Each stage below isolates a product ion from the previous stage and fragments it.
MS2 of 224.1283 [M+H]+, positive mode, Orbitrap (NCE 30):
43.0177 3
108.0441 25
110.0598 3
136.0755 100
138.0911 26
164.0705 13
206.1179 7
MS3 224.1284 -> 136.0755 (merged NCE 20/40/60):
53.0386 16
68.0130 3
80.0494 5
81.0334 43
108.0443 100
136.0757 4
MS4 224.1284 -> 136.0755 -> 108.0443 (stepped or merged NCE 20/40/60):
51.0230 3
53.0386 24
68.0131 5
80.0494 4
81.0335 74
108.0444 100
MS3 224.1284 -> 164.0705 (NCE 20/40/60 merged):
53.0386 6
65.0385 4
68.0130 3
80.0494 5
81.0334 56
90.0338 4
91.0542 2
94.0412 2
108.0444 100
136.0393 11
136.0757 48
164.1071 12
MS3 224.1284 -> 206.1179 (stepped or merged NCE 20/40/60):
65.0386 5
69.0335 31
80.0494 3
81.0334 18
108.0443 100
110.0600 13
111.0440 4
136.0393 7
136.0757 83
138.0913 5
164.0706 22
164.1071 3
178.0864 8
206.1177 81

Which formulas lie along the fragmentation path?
C12H18NO3+ -(C4H8O2)-> C8H10NO+ -(C2H4)-> C6H6NO+
C12H18NO3+ -(C3H8O)-> C9H10NO2+
C12H18NO3+ -(H2O)-> C12H16NO2+
Formula	C12H17NO3
Class	Benzene and substituted derivatives / Anilides
Smiles	CCOc1ccc(NC(=O)CC(C)O)cc1
Name	Bucetin
